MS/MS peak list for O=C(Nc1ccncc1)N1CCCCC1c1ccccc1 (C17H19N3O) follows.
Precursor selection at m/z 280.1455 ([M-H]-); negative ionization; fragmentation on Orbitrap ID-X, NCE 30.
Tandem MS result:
strong (>30%): 41.9980 119.0246 280.1455
medium (5-30%): 82.0657 93.0453 158.0970 159.0923
weak (<5%): 80.0501
